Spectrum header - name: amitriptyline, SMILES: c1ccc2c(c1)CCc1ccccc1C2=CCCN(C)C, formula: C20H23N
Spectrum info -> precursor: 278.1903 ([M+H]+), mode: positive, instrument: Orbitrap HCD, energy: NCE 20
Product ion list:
STRONG, > 30 %: 233.1327, 278.1908
MEDIUM, 5–30 %: 84.0806, 91.0540, 105.0697, 117.0697, 155.0855, 191.0856
WEAK, ≤ 5 %: 58.0651
